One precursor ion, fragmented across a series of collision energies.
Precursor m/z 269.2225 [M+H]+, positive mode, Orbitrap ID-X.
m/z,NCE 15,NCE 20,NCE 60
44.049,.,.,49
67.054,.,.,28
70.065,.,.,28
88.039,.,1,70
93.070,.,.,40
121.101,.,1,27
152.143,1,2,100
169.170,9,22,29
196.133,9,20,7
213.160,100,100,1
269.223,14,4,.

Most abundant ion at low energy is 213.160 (C11H21N2O2+); at high energy it is 152.143 (C10H18N+).
What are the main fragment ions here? 213.160 C11H21N2O2+; 196.133 C11H18NO2+; 169.170 C10H21N2+; 152.143 C10H18N+; 121.101 C9H13+; 93.070 C7H9+; 88.039 C3H6NO2+; 70.065 C4H8N+. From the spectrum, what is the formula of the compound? C15H28N2O2. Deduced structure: CC(C)(C)OC(=O)N1CCCC2(CCCC(N)C2)C1.
